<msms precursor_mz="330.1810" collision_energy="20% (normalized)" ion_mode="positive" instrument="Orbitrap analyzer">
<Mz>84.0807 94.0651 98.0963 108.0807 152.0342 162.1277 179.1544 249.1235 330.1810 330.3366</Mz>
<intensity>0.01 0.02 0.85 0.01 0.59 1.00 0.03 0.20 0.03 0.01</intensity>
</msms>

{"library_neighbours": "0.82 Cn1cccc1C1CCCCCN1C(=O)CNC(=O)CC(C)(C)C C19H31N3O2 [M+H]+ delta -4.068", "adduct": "[M+H]+", "neutral_mass": "329.1739", "formula": "C18H23N3O3", "groups": "amide; methoxy; pyridine", "smiles": "COc1cc(=O)[nH]cc1C(=O)N1CCCCCC1c1cccn1C"}
